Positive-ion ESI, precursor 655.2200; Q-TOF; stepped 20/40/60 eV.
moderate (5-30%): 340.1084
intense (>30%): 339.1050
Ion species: [2M+Na]+
What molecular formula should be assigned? C13H15F3N4O2
